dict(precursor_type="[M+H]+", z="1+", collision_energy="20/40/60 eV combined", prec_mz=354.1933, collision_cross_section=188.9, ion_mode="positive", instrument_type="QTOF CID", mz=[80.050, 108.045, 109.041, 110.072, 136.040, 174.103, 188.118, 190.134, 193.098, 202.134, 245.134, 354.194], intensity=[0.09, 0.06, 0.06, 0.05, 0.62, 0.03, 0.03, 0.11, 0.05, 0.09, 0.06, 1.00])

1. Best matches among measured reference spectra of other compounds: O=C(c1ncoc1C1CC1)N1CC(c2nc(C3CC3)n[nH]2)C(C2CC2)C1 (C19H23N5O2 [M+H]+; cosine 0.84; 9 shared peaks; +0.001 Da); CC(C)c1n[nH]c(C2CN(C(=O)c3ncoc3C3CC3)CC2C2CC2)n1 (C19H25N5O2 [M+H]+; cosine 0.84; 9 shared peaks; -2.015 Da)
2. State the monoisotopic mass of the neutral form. 353.1852
3. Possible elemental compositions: C19H23N5O2 (+2.4 ppm), C11H24F5N5O2 (+2.9 ppm), C14H23F4N5O (+6.1 ppm), C16H29F2NO3S (+6.8 ppm); 33 CHNOPSFCl formulas within 10 ppm
4. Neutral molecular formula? C19H23N5O2
5. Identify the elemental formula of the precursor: C19H24N5O2+
6. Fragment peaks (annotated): 202.134 C12H16N3+, 190.134 C11H16N3+, 136.040 C7H6NO2+
7. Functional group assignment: amide, pyrrolidine
8. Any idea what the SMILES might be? O=C(c1coc(C2CC2)n1)N1CC(c2nc(C3CC3)n[nH]2)C(C2CC2)C1
